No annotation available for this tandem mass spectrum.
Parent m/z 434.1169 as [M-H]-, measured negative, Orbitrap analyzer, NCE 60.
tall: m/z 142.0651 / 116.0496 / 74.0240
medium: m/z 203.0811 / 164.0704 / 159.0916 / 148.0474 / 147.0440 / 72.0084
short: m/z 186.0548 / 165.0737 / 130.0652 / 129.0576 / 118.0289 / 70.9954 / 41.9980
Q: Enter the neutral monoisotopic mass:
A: 435.1253
Q: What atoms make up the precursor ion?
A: C23H20N3O4S-
Q: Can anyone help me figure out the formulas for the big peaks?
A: 203.0811 C11H11N2O2-; 159.0916 C10H11N2-; 116.0496 C8H6N-; 74.0240 C2H4NO2-; 72.0084 C2H2NO2-
Q: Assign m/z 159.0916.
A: C10H11N2-
Q: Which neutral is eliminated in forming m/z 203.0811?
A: C12H9NO2S
Q: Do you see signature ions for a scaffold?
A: 74.0240 = glycinate, 41.9980 = cyanate
Q: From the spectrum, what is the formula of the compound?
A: C23H21N3O4S
Q: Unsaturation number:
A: 15
Q: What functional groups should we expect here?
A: carboxylic acid; amide; methoxy; benzene ring; indole; thiazole
Q: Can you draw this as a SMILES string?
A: COc1ccc(-c2nc(CC(=O)NC(Cc3c[nH]c4ccccc34)C(=O)O)cs2)cc1
